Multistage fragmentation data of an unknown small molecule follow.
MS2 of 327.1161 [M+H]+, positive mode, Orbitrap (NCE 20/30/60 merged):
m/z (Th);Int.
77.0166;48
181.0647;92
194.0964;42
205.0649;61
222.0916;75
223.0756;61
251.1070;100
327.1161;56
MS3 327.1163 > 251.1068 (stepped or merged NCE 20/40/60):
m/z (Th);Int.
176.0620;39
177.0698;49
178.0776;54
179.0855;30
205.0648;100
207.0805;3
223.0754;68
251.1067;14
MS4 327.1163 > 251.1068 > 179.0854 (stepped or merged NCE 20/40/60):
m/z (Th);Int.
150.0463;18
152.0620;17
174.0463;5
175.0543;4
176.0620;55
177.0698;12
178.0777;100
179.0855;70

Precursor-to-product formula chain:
C18H19N2O2S+ -(CH4N2S)-> C17H15O2+ -(C3H4O2)-> C14H11+
FORMULA	C18H18N2O2S
SMILES	CCOC(=O)C1=C(C)NC(=S)NC1c1ccc2ccccc2c1
